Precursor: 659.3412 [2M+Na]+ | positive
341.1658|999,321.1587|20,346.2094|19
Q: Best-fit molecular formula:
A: C15H24F2N2O3
Q: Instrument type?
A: Bruker timsTOF Pro 2
Q: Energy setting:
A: 40 eV
Q: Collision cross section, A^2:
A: 244.9
